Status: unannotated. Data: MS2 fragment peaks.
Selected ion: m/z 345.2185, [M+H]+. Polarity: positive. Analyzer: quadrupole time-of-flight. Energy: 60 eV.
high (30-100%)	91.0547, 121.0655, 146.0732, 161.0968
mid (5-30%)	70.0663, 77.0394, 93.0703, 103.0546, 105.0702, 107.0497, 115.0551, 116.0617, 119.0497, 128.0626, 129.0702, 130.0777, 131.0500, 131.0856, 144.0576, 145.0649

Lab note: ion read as [M+H]+, so M = 345.2185 - 1.0073 = 344.2112 Da.
26 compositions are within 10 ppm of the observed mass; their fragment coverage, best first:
C20H28N2O3 +3.6 ppm, 100%
C25H28O -8.1 ppm, 97%
C15H26F2N6O -7.0 ppm, 92%
Alternative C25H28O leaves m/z 70.0663 unexplained; C20H28N2O3 annotates it as C4H8N+.
The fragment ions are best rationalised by C20H28N2O3 (delta +3.6 ppm, RDBE 8).
Explaining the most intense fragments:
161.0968 C11H13O+, loss of C9H16N2O2
146.0732 C10H10O+, loss of C10H19N2O2
131.0500 C9H7O+, loss of C11H22N2O2
129.0702 C10H9+, loss of C10H20N2O3
121.0655 C8H9O+, loss of C12H20N2O2
107.0497 C7H7O+, loss of C13H22N2O2
91.0547 C7H7+, loss of C13H22N2O3; benzyl/tropylium
Cleavage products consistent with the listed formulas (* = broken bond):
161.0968 *CCCC(*)c1ccccc1OC
146.0732 *CCC(*)c1ccccc1OC
131.0500 *CC(*)c1ccccc1OC
121.0655 *C(*)c1ccccc1OC
Spectrum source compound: C=C(C)C1OCCC1CNC(=O)N1CCCC1c1ccccc1OC, C20H28N2O3.
